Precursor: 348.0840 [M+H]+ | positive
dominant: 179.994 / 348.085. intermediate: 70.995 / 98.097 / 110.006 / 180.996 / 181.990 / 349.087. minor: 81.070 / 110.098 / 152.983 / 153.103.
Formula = C16H17N3O2S2
Fragments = 179.994 C8H6NS2+; 98.097 C6H12N+
Smiles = O=C1NC2(CCCCC2)C(=O)N1Cc1csc(-c2cccs2)n1
Instrument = Bruker timsTOF Pro 2
Collision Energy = stepped 20/40/60 eV
Ccs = 180.2
